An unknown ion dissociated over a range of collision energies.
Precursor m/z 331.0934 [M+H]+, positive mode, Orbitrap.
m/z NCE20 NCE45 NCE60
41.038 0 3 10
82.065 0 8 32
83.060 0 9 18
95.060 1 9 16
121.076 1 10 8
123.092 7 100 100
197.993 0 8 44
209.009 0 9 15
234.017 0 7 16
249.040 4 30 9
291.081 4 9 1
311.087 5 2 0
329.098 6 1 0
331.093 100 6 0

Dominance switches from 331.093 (C14H15ClF3N4+) to 123.092 (C7H11N2+) across the collision energy range.
FORMULA	C14H14ClF3N4
SMILES	Cc1nccn1CC1CN(c2ncc(C(F)(F)F)cc2Cl)C1
